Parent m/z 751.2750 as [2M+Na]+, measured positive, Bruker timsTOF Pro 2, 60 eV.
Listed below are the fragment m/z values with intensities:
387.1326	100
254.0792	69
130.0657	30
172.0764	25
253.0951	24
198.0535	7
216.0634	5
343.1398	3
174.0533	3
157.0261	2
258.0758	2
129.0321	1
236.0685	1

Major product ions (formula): 387.1326 C21H20N2NaO4+; 254.0792 C13H13NNaO3+; 253.0951 C13H14N2NaO2+; 216.0634 C10H11NNaO3+; 198.0535 C10H9NNaO2+; 172.0764 C11H10NO+; 130.0657 C9H8N+. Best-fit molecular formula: C21H20N2O4. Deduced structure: CC(=O)N1C=Cc2ccccc2C1CC(=O)NC(C(=O)O)c1ccccc1. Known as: (2S)-2-[2-(2-acetyl-1,2-dihydroisoquinolin-1-yl)acetamido]-2-phenylacetic acid.
